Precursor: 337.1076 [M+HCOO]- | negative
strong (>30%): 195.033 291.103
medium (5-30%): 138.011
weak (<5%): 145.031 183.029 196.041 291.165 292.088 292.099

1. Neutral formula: C14H17ClN4O
2. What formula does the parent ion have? C15H18ClN4O3-
3. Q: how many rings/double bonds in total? 8
4. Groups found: amide; aniline nitrogen; benzene ring; pyrazole; aryl chloride
5. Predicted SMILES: CCn1nccc1CNc1cc(C(=O)NC)ccc1Cl
6. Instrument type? Bruker timsTOF Pro 2
7. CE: stepped 20/40/60 eV
8. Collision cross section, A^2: 177.6
